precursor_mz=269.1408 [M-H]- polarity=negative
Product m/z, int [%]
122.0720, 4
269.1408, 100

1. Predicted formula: C15H18N4O
2. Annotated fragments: 122.0720 C6H8N3-
3. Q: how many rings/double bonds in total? 9
4. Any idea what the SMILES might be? Cc1nc(C2CCN(C(=O)c3ccccc3C)C2)n[nH]1
5. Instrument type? Orbitrap ID-X
6. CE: NCE 20%
